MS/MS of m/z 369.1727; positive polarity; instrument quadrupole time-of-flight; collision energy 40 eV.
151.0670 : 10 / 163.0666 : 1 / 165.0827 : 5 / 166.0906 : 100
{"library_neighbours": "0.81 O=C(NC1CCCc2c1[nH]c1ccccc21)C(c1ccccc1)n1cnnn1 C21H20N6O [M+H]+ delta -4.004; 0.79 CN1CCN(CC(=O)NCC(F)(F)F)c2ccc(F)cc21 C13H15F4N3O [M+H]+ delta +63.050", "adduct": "[M+H]+", "candidate_formulas": "C22H25ClN2O (-0.3 ppm), C20H21FN4O2 (+1.5 ppm), C15H24N6O3S (+6.4 ppm); 72 CHNOPSFCl formulas within 10 ppm", "formula": "C20H21FN4O2", "fragments": "166.0906 C9H11FN2+, 165.0827 C9H10FN2+, 151.0670 C8H8FN2+", "smiles": "C(C)(C)c1noc2nc(C)cc(C(=O)N3CCN(C)c4cc(F)ccc43)c12"}
